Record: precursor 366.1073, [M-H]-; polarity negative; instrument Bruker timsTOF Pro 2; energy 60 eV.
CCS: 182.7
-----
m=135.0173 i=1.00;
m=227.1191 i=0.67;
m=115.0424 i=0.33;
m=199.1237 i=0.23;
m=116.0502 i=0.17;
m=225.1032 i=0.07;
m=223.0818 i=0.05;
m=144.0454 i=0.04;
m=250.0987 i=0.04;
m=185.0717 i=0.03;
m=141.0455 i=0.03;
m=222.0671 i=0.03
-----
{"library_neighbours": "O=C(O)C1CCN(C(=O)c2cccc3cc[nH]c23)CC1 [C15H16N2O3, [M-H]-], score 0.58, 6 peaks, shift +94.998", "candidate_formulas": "C17H16F3N3O3 (+0.5 ppm), C22H19ClFNO (+1.8 ppm), C13H20F6NO2P (+2.7 ppm), C11H19ClFN7O4 (-6.9 ppm), C16H22N3O3PS (+7.2 ppm); 105 CHNOPSFCl formulas within 10 ppm", "formula": "C17H16F3N3O3", "rdbe": "10", "smiles": "O=C(O)C1CCCCN1C(=O)c1cccc(-n2ccc(C(F)(F)F)n2)c1"}
